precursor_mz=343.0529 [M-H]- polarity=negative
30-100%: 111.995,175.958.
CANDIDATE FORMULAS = C13H14F5O3P (+0.3 ppm), C14H17ClN2O4S (+1.2 ppm), C19H14ClFO3 (-4.0 ppm); 121 CHNOPSFCl formulas within 10 ppm
FORMULA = C14H17ClN2O4S
FRAGMENTS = 175.958 C5H3ClNO2S-; 111.995 C5H3ClN-
RDBE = 7
SMILES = C1CCC2CC(C(=O)O)N(S(=O)(=O)c3cncc(Cl)c3)C2C1
INSTRUMENT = Bruker timsTOF Pro 2
COLLISION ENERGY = 40 eV
CCS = 184.1
